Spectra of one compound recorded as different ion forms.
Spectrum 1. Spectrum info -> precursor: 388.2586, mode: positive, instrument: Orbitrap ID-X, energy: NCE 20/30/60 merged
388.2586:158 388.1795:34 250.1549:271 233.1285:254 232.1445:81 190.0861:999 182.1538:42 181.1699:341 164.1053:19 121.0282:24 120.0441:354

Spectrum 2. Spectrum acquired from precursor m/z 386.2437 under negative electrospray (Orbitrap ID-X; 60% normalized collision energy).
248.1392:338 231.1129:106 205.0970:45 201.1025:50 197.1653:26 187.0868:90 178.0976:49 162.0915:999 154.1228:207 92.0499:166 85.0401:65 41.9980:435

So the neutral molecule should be 387.2513 from 388.2586 as [M+H]+; 387.2510 from 386.2437 as [M-H]-.
1. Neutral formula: C22H33N3O3
2. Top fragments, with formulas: from the [M-H]- precursor, 248.1392 C13H18N3O2-; 162.0915 C10H12NO-; 154.1228 C9H16NO-; 92.0499 C6H6N-; 41.9980 CNO-
3. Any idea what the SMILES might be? N(CCNC(=O)c1ccc(NC(=O)C(C)C)cc1)C(=O)CCC1CCCCC1
